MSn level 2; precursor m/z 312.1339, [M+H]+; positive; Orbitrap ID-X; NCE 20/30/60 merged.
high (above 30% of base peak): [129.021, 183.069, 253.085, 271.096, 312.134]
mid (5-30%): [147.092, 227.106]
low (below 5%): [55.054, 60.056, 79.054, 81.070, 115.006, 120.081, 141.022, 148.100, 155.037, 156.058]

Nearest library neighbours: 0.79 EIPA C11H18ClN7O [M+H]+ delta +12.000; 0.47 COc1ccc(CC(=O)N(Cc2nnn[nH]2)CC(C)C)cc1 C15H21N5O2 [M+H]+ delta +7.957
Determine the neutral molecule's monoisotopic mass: 311.1261
Which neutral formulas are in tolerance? C12H18ClN7O (+1.6 ppm), C10H14FN9O2 (+3.8 ppm), C14H18FN3O4 (-4.9 ppm); 19 CHNOPSFCl formulas within 5 ppm
What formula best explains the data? C12H18ClN7O
What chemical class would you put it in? Pyrazines
Detected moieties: guanidine; aryl chloride
Structural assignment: NC(N)=NC(=O)c1nc(Cl)c(N2CCCCCC2)nc1N
What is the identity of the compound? n,n-hexamethyleneamiloride
